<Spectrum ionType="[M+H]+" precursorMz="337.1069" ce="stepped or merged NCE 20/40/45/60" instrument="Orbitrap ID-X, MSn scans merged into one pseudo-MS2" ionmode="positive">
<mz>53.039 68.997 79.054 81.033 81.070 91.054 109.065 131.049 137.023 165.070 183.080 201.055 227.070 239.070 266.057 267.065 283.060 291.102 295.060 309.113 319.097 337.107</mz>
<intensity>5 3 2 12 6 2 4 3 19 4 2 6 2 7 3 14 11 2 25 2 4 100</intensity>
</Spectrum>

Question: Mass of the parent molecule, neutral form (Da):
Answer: 336.0998
Question: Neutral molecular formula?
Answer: C20H16O5
Question: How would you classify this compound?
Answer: Phenylpropanoids and polyketides / Isoflavonoids
Question: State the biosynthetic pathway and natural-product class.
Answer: Shikimates and Phenylpropanoids > Isoflavonoids
Question: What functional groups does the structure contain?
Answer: phenol; benzene ring
Question: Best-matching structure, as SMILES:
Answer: CC1(C)C=Cc2c(ccc(-c3coc4cc(O)ccc4c3=O)c2O)O1
Question: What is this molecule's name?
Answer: Glabrone
Question: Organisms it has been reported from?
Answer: Glycyrrhiza glabra, Glycyrrhiza uralensis and others
